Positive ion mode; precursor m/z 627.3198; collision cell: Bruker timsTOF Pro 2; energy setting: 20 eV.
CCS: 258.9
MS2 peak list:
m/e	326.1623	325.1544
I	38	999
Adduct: [2M+Na]+
Formula: C14H26N2O3S
